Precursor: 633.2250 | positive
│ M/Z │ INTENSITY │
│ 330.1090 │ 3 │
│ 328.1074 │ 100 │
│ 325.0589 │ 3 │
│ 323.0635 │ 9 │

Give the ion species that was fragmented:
[2M+Na]+
Monoisotopic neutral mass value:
305.1176
Identify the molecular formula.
C15H16FN3O3
Instrument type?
Bruker timsTOF Pro 2
Energy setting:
20 eV
Collision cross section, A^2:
235.1
